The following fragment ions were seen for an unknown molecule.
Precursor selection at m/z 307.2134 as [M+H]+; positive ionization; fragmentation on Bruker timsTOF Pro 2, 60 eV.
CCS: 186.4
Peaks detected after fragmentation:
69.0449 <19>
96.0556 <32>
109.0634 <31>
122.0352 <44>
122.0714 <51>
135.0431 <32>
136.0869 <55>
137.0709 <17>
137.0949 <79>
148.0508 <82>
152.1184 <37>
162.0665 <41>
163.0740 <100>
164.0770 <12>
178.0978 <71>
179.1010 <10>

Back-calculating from [M+H]+, 307.2134 - 1.0073 yields a neutral mass of 306.2061 Da.
There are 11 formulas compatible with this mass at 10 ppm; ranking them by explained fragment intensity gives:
C16H26N4O2 +1.8 ppm, 97%
C9H23FN10O +6.8 ppm, 42%
C11H27ClN8 +4.6 ppm, 40%
C9H26N10S -0.5 ppm, 28%
Record: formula C16H26N4O2; mass accuracy +1.8 ppm; RDBE 6; chosen by fragment support.
Top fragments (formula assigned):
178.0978 C9H12N3O+, loss of C7H15NO
162.0665 C8H8N3O+, loss of C8H19NO
152.1184 C8H14N3+, loss of C8H13NO2
148.0508 C7H6N3O+, loss of C9H21NO
136.0869 C7H10N3+, loss of C9H17NO2
122.0352 C5H4N3O+, loss of C11H23NO
109.0634 C7H9O+, loss of C9H18N4O
96.0556 C4H6N3+, loss of C12H21NO2
69.0449 C3H5N2+, loss of C13H22N2O2
Candidate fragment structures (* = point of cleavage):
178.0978 *C(=O)Nc1cnc(C(C)(C)C)nc1
152.1184 *Nc1cnc(C(C)(C)C)nc1
122.0352 *C(=O)Nc1cnc(*)nc1
96.0556 *Nc1cnc(*)nc1
Final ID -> CC(NC(=O)Nc1cnc(C(C)(C)C)nc1)C1CCOCC1 | C16H26N4O2
Chiral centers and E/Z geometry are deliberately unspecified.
